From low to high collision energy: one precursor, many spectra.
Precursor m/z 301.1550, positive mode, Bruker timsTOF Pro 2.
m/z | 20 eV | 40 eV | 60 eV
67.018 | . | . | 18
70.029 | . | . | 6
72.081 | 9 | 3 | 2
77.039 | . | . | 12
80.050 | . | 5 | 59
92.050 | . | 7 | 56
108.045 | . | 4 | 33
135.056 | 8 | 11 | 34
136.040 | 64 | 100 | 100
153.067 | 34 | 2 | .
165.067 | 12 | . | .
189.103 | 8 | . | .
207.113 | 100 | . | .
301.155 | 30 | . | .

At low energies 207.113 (C11H15N2O2+) dominates the spectrum; 136.040 (C7H6NO2+) does so at high energies.
Question: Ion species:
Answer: [M+H]+
Question: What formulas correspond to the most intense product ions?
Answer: 207.113 C11H15N2O2+, 165.067 C8H9N2O2+, 153.067 C7H9N2O2+, 136.040 C7H6NO2+, 135.056 C7H7N2O+, 108.045 C6H6NO+, 92.050 C6H6N+, 80.050 C5H6N+
Question: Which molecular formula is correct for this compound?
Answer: C17H20N2O3
Question: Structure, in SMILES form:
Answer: CCC(CNC(=O)c1c[nH]c(C)cc1=O)Oc1ccccc1
